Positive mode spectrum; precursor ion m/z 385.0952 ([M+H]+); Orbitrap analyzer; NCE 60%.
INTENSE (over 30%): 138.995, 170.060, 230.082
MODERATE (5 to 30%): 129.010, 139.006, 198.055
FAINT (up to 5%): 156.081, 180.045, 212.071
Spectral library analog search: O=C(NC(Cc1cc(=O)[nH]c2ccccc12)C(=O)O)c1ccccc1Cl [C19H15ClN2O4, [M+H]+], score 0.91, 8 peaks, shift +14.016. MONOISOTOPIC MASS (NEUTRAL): 384.0877. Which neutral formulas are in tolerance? C20H17ClN2O4 (+0.6 ppm), C17H19F2N2O2PS (+1.6 ppm), C10H20N6O6S2 (-1.7 ppm), C9H15F6N6O2P (-5.0 ppm); 87 CHNOPSFCl formulas within 5 ppm. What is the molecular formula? C20H17ClN2O4. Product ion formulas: 230.082 C13H12NO3+, 170.060 C11H8NO+, 138.995 C7H4ClO+. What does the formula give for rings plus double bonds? 13. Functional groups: ester; amide; methoxy; benzene ring; pyridine; aryl chloride. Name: Rebamipide methyl ester. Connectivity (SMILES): COC(=O)C(Cc1cc(=O)[nH]c2ccccc12)NC(=O)c1ccc(Cl)cc1.
